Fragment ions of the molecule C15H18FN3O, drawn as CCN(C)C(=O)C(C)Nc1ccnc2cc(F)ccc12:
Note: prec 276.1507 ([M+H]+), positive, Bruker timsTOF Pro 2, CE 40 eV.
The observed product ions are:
**Big peaks (above 30% of base peak)** 189.083 [C11H10FN2+]
**Mid-size peaks (5-30%)** 162.070
**Small peaks (below 5%)** 86.097 [C5H12N+], 147.047 [C9H6FN+], 169.076 [C11H9N2+], 174.059 [C10H7FN2+]
CCS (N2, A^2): 164.8
